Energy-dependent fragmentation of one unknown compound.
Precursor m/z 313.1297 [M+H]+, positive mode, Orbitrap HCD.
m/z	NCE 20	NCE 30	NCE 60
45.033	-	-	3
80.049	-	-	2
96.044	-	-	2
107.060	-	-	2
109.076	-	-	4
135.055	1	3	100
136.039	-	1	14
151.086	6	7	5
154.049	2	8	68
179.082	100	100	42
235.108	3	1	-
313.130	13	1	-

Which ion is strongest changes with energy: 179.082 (C9H11N2O2+) at the low end, 135.055 (C7H7N2O+) at the high end.
Question: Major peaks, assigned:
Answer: 179.082 C9H11N2O2+, 136.039 C7H6NO2+, 135.055 C7H7N2O+
Question: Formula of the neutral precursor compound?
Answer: C16H16N4O3
Question: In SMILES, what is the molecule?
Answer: Cn1cccc(C(=O)NCCn2cc(-c3ccco3)cn2)c1=O
